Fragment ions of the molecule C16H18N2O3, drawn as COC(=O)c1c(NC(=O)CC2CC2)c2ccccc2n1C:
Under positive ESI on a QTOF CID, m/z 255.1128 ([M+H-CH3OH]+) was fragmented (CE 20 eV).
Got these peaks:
255.1138, 100
227.1193, 59
199.1232, 38
213.0665, 31
185.0718, 23
237.1032, 18
182.0966, 14
199.0873, 9
173.0714, 9
213.1022, 8
145.0768, 7
209.1098, 7
199.0501, 7
185.1071, 4
212.0946, 4
131.0729, 3
144.0832, 3
195.0916, 3
172.0985, 3
198.0806, 3
